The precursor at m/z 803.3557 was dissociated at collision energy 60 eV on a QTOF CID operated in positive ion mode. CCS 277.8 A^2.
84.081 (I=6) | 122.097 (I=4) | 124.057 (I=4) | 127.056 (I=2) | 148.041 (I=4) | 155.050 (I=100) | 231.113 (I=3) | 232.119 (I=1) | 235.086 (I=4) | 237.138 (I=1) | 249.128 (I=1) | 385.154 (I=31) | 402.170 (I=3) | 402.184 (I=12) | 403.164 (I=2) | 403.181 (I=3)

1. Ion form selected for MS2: [2M+H]+
2. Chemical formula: C24H23N3O3
3. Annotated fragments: 385.154 C24H21N2O3+; 155.050 C11H7O+; 84.081 C5H10N+
4. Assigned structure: c1cccc2ccc(C(=O)NC3CCCN(C(=O)c4ccc(C(N)=O)cc4)C3)cc12
